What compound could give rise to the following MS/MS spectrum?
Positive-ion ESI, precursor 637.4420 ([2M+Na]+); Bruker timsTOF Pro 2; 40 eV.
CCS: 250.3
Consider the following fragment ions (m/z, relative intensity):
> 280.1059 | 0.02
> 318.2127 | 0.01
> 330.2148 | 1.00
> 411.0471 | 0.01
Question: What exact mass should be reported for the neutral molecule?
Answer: 307.2260
Question: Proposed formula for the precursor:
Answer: C34H58N6NaO4+
Question: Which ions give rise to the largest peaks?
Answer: 330.2148 C17H29N3NaO2+
Question: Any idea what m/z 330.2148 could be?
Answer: C17H29N3NaO2+
Question: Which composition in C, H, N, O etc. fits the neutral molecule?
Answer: C17H29N3O2
Question: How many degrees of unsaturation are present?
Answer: 5
Question: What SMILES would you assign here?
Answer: COCCC1(C(=O)NC(C)Cn2nc(C)cc2C)CCCC1
Question: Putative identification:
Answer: N-[1-(3,5-dimethyl-1H-pyrazol-1-yl)propan-2-yl]-1-(2-methoxyethyl)cyclopentane-1-carboxamide
